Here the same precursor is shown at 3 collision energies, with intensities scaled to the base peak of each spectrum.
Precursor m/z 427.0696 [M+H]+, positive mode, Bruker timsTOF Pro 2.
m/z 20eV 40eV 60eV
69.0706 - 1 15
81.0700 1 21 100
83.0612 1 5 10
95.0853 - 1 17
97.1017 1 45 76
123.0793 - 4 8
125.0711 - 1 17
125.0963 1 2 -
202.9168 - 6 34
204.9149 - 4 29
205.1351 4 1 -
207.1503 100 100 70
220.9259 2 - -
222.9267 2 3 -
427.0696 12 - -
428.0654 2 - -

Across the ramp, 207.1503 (C12H19N2O+) is the base peak at the low end and 81.0700 (C6H9+) at the high end.
FRAGMENTS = 207.1503 C12H19N2O+; 202.9168 C6H4BrOS+; 125.0711 C6H9N2O+; 97.1017 C7H13+; 95.0853 C7H11+; 81.0700 C6H9+; 69.0706 C5H9+
FORMULA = C18H23BrN2O3S
SMILES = CC1CCC(Cc2nc(C(C)(C)S(=O)(=O)c3ccc(Br)cc3)no2)C1
NAME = 3-[2-(4-bromobenzenesulfonyl)propan-2-yl]-5-[(3-methylcyclopentyl)methyl]-1,2,4-oxadiazole
